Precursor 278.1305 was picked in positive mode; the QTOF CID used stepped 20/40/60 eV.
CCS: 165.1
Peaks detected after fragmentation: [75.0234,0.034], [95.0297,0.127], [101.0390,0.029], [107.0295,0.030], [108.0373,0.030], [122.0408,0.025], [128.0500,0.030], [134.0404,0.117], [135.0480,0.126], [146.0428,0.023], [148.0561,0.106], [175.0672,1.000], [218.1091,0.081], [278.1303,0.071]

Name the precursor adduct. [M+H]+. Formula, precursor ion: C14H17FN3O2+. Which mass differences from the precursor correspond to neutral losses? C2H4O2 (acetic acid) to 218.1091. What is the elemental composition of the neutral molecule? C14H16FN3O2. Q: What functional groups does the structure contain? carboxylic acid, tertiary amine, benzene ring, pyrazole, aryl fluoride. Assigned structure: CN(CCC(=O)O)Cc1ccn(-c2cccc(F)c2)n1.
